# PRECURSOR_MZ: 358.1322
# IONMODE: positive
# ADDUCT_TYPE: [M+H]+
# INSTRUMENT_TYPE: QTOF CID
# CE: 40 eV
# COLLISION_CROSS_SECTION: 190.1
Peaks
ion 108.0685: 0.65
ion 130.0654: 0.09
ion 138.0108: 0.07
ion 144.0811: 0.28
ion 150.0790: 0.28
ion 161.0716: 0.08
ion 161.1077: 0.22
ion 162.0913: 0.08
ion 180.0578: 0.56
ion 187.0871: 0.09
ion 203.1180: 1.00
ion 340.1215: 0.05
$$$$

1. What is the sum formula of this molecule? C19H20ClN3O2
2. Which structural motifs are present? amide, lactam, aniline nitrogen, benzene ring, aryl chloride
3. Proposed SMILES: CC(=O)Nc1ccc(NC2CCCN(c3ccccc3Cl)C2=O)cc1
4. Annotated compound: N-(4-{[1-(2-chlorophenyl)-2-oxopiperidin-3-yl]amino}phenyl)acetamide
